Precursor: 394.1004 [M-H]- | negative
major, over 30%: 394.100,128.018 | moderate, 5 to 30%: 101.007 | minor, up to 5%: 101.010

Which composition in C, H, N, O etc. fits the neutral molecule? C18H22ClN3O3S. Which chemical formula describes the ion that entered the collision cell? C18H21ClN3O3S-. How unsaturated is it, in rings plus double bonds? 9. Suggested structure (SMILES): C(NC(=O)c1scnc1COC)C(c1ccc(Cl)cc1)N1CCOCC1. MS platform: Bruker timsTOF Pro 2. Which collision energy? 20 eV. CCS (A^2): 195.4.
